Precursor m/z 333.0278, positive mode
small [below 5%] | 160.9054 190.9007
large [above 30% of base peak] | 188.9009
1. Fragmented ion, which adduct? [M+H]+
2. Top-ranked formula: C12H17BrN2O2S
3. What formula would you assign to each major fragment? 188.9009 C5H2BrOS+; 160.9054 C4H2BrS+
4. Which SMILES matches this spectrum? O=C(NCCCN1CCOCC1)c1sccc1Br
5. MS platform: Bruker timsTOF Pro 2
6. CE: 60 eV
7. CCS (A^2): 162.8
